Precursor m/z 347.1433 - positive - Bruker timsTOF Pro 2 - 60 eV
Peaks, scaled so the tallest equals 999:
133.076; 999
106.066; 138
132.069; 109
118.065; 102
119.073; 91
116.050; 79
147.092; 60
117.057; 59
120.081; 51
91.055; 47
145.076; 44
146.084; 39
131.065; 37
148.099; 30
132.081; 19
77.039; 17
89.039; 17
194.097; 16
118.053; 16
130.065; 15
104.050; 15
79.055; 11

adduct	[M+H]+
formula	C18H22N2O3S
groups	tertiary amine; aniline nitrogen; sulfonamide; benzene ring
smiles	CCOCc1cccc(S(=O)(=O)Nc2cccc3c2CN(C)C3)c1
name	3-(ethoxymethyl)-N-(2-methyl-2,3-dihydro-1H-isoindol-4-yl)benzene-1-sulfonamide
